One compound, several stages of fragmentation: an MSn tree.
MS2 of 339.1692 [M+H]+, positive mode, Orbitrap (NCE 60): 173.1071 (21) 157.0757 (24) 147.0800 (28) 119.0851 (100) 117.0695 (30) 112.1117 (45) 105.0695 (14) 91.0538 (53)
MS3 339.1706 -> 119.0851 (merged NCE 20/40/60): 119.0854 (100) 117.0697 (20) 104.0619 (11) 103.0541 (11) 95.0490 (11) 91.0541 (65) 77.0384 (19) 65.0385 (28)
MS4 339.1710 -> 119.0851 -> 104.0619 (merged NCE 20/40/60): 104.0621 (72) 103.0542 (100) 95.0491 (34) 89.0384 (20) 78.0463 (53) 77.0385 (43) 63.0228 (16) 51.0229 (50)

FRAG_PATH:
C20H23N2O3+ -(C11H12N2O3)-> C9H11+ -(CH3)-> C8H8+
FORMULA	C20H22N2O3
SMILES	CC(=O)OC(COc1cccc(C)c1)Cn1c(C)nc2ccccc21
